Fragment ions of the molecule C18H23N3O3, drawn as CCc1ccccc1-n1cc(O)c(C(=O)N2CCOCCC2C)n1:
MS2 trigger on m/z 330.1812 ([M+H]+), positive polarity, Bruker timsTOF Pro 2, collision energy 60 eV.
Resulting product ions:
strong (>30%): 117.0576 118.0650 119.0729 130.0654 132.0811 215.0821 [C12H11N2O2+]
medium (5-30%): 77.0389 [C6H5+] 103.0543 [C8H7+] 105.0702 [C8H9+] 115.0547 132.0445 142.0654
CCS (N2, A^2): 179.1
